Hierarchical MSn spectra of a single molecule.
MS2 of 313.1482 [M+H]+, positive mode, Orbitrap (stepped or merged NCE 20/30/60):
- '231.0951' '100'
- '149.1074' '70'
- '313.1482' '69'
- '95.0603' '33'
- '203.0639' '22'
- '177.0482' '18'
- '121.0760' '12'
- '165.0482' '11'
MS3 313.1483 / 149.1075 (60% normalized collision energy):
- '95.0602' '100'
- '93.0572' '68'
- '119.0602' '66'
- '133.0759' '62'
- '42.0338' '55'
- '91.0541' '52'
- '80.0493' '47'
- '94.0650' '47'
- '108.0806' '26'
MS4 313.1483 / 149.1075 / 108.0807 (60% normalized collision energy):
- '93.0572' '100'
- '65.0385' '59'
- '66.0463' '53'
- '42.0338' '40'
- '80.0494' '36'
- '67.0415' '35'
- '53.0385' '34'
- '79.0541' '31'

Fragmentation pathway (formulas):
C17H21N4S+, minus C8H8N2S gives C9H13N2+, minus C2H3N gives C7H10N+
Which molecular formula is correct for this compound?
C17H20N4S
Molecular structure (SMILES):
Cc1cccc2sc(N3CCCCC3c3cnn(C)c3)nc12
